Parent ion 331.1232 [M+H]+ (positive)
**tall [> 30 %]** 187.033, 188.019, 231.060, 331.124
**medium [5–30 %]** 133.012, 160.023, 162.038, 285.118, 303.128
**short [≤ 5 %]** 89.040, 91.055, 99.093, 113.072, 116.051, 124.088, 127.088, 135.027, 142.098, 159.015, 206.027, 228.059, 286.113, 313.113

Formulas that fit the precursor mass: C16H18N4O2S (+2.7 ppm), C9H21ClFN6O2P (+7.0 ppm), C9H23N4O5PS (+9.8 ppm); 69 CHNOPSFCl formulas within 10 ppm. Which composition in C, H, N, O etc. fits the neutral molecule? C16H18N4O2S. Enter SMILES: O=C1CN(CCNC(=O)c2nc(-c3ccccc3)cs2)CCN1. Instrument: Bruker timsTOF Pro 2. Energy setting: stepped 20/40/60 eV. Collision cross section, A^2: 186.6.
